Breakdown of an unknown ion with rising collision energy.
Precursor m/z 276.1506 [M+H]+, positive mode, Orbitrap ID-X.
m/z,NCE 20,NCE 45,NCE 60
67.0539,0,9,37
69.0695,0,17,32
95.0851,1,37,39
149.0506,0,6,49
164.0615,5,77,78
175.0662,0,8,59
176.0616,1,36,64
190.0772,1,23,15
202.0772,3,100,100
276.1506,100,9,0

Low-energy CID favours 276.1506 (C15H19FN3O+), whereas high-energy CID favours 202.0772 (C11H9FN3+).
Question: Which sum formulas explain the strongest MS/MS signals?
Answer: 202.0772 C11H9FN3+; 190.0772 C10H9FN3+; 176.0616 C9H7FN3+; 175.0662 C10H8FN2+; 164.0615 C8H7FN3+; 149.0506 C8H6FN2+; 95.0851 C7H11+; 69.0695 C5H9+
Question: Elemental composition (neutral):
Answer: C15H18FN3O
Question: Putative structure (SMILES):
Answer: CC1(C)CCC(CNc2ncnc3ccc(F)cc23)O1
